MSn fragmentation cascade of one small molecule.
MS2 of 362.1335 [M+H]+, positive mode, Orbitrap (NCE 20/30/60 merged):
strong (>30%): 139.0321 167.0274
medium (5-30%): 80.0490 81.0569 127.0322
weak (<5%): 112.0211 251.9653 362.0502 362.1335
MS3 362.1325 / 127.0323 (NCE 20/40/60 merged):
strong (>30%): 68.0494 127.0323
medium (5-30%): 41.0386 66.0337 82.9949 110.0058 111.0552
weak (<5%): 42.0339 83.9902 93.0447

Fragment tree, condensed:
C21H20N3OS+, minus C16H13NO gives C5H7N2S+
formula: C21H19N3OS
smiles: Cc1ccnc(SCC(=O)N2c3ccccc3CCc3ccccc32)n1
